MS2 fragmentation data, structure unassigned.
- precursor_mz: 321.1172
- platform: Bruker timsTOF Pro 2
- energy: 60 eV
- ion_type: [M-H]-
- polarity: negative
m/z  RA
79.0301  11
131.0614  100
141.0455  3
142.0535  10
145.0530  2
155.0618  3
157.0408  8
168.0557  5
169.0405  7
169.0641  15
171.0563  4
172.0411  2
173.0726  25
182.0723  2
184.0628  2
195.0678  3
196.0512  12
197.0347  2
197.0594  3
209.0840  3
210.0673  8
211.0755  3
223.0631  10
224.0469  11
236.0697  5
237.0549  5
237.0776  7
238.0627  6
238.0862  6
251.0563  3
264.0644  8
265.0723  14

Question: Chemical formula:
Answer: C15H16F2N4O2
Question: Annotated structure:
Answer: CC(=O)Nc1cc(C(=O)Nc2cnn(C)c2C(F)F)ccc1C
